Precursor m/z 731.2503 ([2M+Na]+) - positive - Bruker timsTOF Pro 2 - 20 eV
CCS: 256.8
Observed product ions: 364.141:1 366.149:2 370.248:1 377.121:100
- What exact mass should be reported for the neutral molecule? 354.1304
- Formula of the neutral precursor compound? C16H17F3N4O2
